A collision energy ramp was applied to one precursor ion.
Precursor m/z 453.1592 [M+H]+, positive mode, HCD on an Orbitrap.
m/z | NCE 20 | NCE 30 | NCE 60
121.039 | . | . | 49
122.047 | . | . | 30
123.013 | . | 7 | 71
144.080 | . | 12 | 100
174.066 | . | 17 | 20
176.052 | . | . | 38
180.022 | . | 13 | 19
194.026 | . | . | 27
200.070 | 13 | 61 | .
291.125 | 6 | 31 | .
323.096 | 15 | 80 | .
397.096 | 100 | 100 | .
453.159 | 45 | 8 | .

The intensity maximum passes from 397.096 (C19H17N4O4S+) at low energy to 144.080 (C10H10N+) at high energy.
FORMULA	C23H24N4O4S
SMILES	CC(C)(C)OC(=O)CN1C(=O)C(Sc2nnc(-c3ccncc3)o2)CCc2ccccc21
